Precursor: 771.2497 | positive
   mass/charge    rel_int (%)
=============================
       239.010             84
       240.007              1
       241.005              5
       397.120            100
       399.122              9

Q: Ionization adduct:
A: [2M+Na]+
Q: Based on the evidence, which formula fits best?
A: C19H22N2O4S
Q: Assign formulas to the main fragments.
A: 239.010 C7H8N2NaO4S+
Q: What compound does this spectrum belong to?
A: N-methyl-5-{6-phenyl-7-azabicyclo[4.2.0]octane-7-carbonyl}furan-2-sulfonamide
Q: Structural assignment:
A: CNS(=O)(=O)c1ccc(C(=O)N2CC3CCCCC32c2ccccc2)o1
Q: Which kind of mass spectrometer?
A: Bruker timsTOF Pro 2
Q: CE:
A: 60 eV
Q: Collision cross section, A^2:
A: 269.0
